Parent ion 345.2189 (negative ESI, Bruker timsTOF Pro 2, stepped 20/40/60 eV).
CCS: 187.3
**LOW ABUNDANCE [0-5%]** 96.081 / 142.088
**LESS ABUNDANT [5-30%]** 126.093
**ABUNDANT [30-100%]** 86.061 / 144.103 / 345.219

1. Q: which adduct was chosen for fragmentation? [M-H]-
2. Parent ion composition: C20H29N2O3-
3. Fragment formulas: 144.103 C7H14NO2-, 126.093 C7H12NO-, 86.061 C4H8NO-
4. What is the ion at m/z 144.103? C7H14NO2-
5. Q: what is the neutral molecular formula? C20H30N2O3
6. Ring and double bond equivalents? 7
7. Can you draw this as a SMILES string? CN(CC1(O)CCOCC1)C(=O)NCC1(C)CCCc2ccccc21
